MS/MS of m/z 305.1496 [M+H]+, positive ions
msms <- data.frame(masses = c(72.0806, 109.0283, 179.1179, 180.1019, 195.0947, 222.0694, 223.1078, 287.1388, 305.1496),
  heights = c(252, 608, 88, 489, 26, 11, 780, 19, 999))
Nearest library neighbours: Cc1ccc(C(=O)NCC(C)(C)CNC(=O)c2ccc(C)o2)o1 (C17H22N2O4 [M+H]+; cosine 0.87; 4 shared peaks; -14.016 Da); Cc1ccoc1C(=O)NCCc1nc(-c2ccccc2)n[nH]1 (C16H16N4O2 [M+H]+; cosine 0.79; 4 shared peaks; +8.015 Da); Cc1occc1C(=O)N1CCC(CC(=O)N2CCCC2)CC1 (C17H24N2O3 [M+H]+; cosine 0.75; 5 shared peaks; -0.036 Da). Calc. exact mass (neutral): 304.1423. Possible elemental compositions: C16H20N2O4 (+0.1 ppm), C11H23F3N2O2S (-3.0 ppm), C10H21N6O3P (+3.4 ppm); 15 CHNOPSFCl formulas within 5 ppm. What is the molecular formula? C16H20N2O4. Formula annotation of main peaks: 223.1078 C11H15N2O3+; 180.1019 C10H14NO2+; 109.0283 C6H5O2+. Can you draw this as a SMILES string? Cc1occc1C(=O)NCCCCNC(=O)c1ccoc1C. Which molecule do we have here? 2-methyl-N-{4-[(2-methyl-3-furoyl)amino]butyl}-3-furamide. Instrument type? Orbitrap ID-X. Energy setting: 15% (normalized).
